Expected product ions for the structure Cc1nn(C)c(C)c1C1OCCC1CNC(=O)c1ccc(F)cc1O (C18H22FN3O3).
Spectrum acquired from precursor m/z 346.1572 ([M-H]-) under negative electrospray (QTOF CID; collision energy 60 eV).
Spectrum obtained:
91.0195,49.3% 109.0095,3.4% [C6H2FO-] 109.0770,2.4% [C6H9N2-] 110.0173,8.6% 111.0252,100.0% [C6H4FO-]
136.0202,10.4% [C7H3FNO-] 154.0304,4.1% 180.0467,2.9% [C9H7FNO2-]
